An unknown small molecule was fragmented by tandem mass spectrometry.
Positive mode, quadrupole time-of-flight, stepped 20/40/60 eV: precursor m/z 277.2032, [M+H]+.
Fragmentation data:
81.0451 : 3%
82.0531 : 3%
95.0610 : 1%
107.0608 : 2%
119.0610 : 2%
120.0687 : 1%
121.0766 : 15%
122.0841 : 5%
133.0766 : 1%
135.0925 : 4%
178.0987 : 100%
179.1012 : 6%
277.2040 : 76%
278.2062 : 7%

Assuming [M+H]+, what neutral mass results? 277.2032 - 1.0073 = 276.1959 Da.
8 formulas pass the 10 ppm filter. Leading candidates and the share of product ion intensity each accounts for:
C12H25FN4O2 -0.8 ppm, 2%
C13H29N2O2P -2.7 ppm, 2%
C15H24N4O +3.3 ppm, 88%
C8H21FN10 +8.9 ppm, 9%
C12H28N4OS -8.9 ppm, 2%
C15H24N4O explains m/z 178.0987 as C9H12N3O+, a fragment for which C8H21FN10 has no subformula.
We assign C15H24N4O, which fits the MS/MS peaks best (+3.3 ppm; RDBE = 6).
Sub-formulas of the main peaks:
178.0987 C9H12N3O+, loss of C6H13N
135.0925 C8H11N2+, loss of C7H14N2O
122.0841 C7H10N2+, loss of C8H15N2O
121.0766 C7H9N2+, loss of C8H16N2O
Fragment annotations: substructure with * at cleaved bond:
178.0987 *C(=O)NCC1CCc2nccn2C1
135.0925 *CC1CCc2nccn2C1
122.0841 *C1CCc2nccn2C1
121.0766 *C1CCc2nccn2C1
On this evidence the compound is N-({5H,6H,7H,8H-imidazo[1,2-a]pyridin-6-yl}methyl)-2,2-dimethylpyrrolidine-1-carboxamide (C15H24N4O), SMILES CC1(C)CCCN1C(=O)NCC1CCc2nccn2C1.
Heads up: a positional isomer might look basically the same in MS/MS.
